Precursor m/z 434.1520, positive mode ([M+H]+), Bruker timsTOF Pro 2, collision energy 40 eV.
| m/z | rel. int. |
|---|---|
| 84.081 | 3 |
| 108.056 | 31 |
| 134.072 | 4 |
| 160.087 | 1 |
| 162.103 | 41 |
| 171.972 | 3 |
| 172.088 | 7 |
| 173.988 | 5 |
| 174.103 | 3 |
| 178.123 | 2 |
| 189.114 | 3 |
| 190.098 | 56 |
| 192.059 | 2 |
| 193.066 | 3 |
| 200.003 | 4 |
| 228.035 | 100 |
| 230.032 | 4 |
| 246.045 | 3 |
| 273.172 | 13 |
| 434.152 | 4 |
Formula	C21H25Cl2N5O
Name	N-[1-(2,4-dichlorophenyl)piperidin-3-yl]-1-(pyrazin-2-yl)piperidine-4-carboxamide
Smiles	O=C(NC1CCCN(c2ccc(Cl)cc2Cl)C1)C1CCN(c2cnccn2)CC1
